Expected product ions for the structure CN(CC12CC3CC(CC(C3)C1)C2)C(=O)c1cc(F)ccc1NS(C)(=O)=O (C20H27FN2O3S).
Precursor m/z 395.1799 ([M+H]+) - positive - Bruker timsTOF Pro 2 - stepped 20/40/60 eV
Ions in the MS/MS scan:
mzs = [81.0701, 93.0705, 107.0863, 122.0408, 123.0486, 135.1177, 137.0281, 138.0357, 149.1333, 150.0358, 151.0430, 152.0511, 167.0383, 178.1598, 180.1754, 216.0132, 316.1945, 395.1811]
intensities = [6, 11, 8, 8, 12, 6, 12, 23, 46, 7, 6, 7, 4, 12, 18, 34, 6, 100]
ann = ["C6H9+", "", "", "C7H5FN+", "", "", "", "C7H5FNO+", "", "C8H5FNO+", "", "C8H7FNO+", "", "", "C12H22N+", "C8H7FNO3S+", "", "C20H28FN2O3S+"]
CCS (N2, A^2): 190.8
